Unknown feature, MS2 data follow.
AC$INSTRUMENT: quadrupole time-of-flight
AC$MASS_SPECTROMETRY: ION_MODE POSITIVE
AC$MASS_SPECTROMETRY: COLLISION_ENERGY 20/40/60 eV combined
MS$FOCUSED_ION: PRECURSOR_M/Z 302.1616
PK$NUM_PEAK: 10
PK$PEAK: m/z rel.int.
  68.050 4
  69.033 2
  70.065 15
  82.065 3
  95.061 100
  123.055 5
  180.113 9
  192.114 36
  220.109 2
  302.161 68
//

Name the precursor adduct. [M+H]+
From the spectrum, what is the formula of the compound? C15H19N5O2
Translate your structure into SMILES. Cc1cnn(CC(=O)N2CCCC2c2noc(C3CC3)n2)c1
